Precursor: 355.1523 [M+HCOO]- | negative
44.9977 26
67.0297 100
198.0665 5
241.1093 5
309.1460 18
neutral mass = 310.1542
candidate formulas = C16H18N6O (-0.4 ppm), C18H21F3O (-1.1 ppm), C21H20F2 (+2.5 ppm), C13H24F2N2O2S (+4.6 ppm); 18 CHNOPSFCl formulas within 5 ppm
formula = C16H18N6O
rdbe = 11
instrument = Orbitrap ID-X
collision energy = NCE 20
